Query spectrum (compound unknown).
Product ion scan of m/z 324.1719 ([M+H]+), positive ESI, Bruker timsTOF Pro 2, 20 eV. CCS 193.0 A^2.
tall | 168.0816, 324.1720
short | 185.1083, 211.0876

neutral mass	323.1634
precursor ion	C19H22N3O2+
fragments	211.0876 C13H11N2O+, 168.0816 C12H10N+
formula	C19H21N3O2
rdbe	11
smiles	N(Cc1ccc(-c2cccnc2)cc1)C(=O)C1CCCN(C)C1=O
